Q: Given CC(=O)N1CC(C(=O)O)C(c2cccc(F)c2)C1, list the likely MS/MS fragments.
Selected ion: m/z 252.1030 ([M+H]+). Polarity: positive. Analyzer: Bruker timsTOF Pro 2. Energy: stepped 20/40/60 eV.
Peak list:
192.0827 100
210.0933 63
163.0559 40
147.0609 35
252.1032 31
234.0932 30
135.0601 29
145.0451 24
